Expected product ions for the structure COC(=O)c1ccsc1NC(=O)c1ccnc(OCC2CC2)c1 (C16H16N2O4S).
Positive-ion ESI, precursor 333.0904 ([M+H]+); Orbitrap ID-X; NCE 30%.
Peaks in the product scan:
**big peaks [above 30% of base peak]** 247.0175 [C11H7N2O3S+]
**mid-size peaks [5-30%]** 55.0542 [C4H7+],279.0439 [C12H11N2O4S+]
**small peaks [below 5%]** 122.0238 [C6H4NO2+],235.0342
